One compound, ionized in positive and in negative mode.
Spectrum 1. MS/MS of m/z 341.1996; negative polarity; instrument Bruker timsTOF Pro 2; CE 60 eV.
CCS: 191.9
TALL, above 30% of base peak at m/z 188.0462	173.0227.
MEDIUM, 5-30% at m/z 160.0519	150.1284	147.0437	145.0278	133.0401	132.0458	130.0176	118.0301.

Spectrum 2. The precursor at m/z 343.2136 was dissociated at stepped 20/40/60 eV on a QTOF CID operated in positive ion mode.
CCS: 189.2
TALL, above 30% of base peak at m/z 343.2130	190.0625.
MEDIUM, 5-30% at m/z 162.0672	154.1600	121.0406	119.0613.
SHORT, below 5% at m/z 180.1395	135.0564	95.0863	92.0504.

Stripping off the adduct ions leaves 342.2069 from 341.1996 as [M-H]-, 342.2063 from 343.2136 as [M+H]+.
Formula	C19H26N4O2
Fragments	from the [M+H]+ precursor, 190.0625 C9H8N3O2+; 162.0672 C8H8N3O+; 154.1600 C10H20N+; 119.0613 C7H7N2+; 95.0863 C7H11+
Smiles	Cn1nc(-c2ccco2)cc1NC(=O)N1CCCC2(CCCCC2)C1
